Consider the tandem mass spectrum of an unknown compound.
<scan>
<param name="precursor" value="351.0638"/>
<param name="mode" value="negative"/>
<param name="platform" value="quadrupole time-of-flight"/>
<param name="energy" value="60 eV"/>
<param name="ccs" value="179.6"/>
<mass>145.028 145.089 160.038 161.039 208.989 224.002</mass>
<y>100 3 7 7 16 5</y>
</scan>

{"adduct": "[M-H]-", "precursor_ion": "C13H14F3N2O4S-", "fragments": "208.989 C7H4F3O2S-", "formula": "C13H15F3N2O4S", "smiles": "O=S(=O)(c1cccc(C(F)(F)F)c1)N1CCN(CC(=O)O)CC1"}
